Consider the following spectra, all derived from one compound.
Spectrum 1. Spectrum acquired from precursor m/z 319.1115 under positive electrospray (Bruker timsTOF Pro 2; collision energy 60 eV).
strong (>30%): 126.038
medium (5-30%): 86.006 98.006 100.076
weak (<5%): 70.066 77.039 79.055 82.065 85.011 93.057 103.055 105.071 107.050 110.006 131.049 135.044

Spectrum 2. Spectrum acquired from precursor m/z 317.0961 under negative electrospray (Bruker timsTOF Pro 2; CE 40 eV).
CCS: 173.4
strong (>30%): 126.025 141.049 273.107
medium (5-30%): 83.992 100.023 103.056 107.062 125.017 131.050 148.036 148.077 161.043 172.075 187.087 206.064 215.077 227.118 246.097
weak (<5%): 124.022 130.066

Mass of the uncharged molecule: 318.1042 from 319.1115 as [M+H]+; 318.1034 from 317.0961 as [M-H]-.
{"formula": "C16H18N2O3S", "fragments": "from the [M-H]- precursor, 273.107 C15H17N2OS-; 148.077 C9H10NO-; 141.049 C6H9N2S-; 126.025 C5H6N2S-; 83.992 C3H2NS-", "smiles": "CC(C)(NC(=O)CCc1ccc(C(=O)O)cc1)c1nccs1", "name": "4-(2-{[2-(1,3-thiazol-2-yl)propan-2-yl]carbamoyl}ethyl)benzoic acid"}
